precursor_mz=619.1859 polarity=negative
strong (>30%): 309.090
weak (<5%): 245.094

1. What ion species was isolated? [2M-H]-
2. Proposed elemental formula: C14H15FN2O5
3. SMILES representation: CC(=O)Nc1cc(C(=O)N2CCOCC2C(=O)O)ccc1F
4. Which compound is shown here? 4-(3-acetamido-4-fluorobenzoyl)morpholine-3-carboxylic acid
5. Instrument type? Bruker timsTOF Pro 2
6. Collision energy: 20 eV
7. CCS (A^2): 233.2
